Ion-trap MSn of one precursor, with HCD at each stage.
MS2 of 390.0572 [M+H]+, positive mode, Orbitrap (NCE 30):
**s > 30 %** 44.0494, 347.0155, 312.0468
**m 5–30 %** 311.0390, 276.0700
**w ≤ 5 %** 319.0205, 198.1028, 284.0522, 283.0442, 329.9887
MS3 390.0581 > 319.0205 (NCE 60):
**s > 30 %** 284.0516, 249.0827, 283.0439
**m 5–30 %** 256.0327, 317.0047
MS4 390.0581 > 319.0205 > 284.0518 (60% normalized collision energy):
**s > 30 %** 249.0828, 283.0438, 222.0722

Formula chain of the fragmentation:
C19H15Cl2FN3O+ -(C3H5NO)-> C16H10Cl2FN2+ -(Cl)-> C16H10ClFN2+
Question: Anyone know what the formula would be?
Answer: C19H14Cl2FN3O
Question: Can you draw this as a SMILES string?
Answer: CC1Cc2c([nH]c3cc(Cl)c(F)cc23)C2(N1)C(=O)Nc1ccc(Cl)cc12
Question: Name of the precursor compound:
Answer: Cipargamin
